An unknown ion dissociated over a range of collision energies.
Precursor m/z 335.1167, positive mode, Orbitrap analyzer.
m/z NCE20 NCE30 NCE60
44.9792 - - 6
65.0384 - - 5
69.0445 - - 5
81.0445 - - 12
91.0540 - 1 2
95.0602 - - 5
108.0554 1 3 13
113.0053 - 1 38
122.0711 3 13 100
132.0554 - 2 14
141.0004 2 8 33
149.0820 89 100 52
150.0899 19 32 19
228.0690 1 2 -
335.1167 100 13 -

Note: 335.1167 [C15H19N4O3S+] is the top peak at low CE, replaced by 122.0711 [C6H8N3+] once the energy is high.
1. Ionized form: [M+H]+
2. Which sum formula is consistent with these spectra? C15H18N4O3S
3. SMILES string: CCOc1ccccc1S(=O)(=O)NCCn1ccn2nccc12
